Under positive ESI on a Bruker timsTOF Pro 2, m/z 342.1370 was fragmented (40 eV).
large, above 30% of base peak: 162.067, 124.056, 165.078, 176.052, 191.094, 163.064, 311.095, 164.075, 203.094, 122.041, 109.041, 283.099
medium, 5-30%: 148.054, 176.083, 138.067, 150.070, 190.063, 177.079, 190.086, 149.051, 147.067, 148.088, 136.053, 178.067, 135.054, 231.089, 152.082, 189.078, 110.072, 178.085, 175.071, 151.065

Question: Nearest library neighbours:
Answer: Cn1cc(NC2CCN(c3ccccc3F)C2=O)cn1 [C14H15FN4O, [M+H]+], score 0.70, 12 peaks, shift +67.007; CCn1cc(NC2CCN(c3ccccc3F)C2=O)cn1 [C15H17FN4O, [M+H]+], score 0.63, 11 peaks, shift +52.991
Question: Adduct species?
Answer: [M+H]+
Question: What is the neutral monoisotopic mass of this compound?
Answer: 341.1288
Question: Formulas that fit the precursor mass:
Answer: C16H23NO5S (+0.1 ppm), C10H21F5N3O2P (+1.7 ppm), C17H16FN5O2 (+2.7 ppm), C17H25ClNO2P (-4.2 ppm), C20H23NS2 (+7.4 ppm); 55 CHNOPSFCl formulas within 10 ppm
Question: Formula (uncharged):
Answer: C17H16FN5O2
Question: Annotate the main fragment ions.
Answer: 311.095 C16H12FN4O2+, 176.052 C10H7FNO+, 164.075 C9H9FN2+, 124.056 C7H7FN+, 122.041 C7H5FN+
Question: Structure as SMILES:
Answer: Cc1noc2ncnc(N(C)C3CCN(c4ccccc4F)C3=O)c12
Question: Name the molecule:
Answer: 1-(2-fluorophenyl)-3-[methyl({3-methyl-[1,2]oxazolo[5,4-d]pyrimidin-4-yl})amino]pyrrolidin-2-one
